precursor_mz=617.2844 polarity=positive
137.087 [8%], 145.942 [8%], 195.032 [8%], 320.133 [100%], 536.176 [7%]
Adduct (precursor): [2M+Na]+. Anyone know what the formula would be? C17H19N3O2. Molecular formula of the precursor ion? C34H38N6NaO4+. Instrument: Bruker timsTOF Pro 2. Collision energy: 20/40/60 eV combined. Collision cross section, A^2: 253.1.
